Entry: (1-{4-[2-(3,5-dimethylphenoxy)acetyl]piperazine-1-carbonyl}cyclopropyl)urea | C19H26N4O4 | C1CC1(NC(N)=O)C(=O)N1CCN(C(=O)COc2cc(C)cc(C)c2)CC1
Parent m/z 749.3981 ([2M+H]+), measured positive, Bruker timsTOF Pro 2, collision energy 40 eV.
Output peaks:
<ms2>
<p Mz="249.1605" intensity="100" annotation="C14H21N2O2+"/>
<p Mz="332.1983" intensity="26" annotation="C18H26N3O3+"/>
<p Mz="358.1767" intensity="9" annotation="C19H24N3O4+"/>
<p Mz="127.0508" intensity="5" annotation="C5H7N2O2+"/>
</ms2>
Ion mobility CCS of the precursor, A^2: 259.6
